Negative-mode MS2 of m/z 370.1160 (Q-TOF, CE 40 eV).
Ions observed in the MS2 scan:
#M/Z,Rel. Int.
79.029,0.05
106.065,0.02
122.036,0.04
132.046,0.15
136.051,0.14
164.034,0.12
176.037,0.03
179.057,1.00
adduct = [M-H]-
neutral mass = 371.1230
formula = C17H17N5O5
fragments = 179.057 C7H7N4O2-, 164.034 C8H6NO3-, 132.046 C8H6NO-
smiles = c1(C)cc(NC(=O)Cn2cnc3c2c(=O)n(C)c(=O)n3C)ccc1C(=O)O
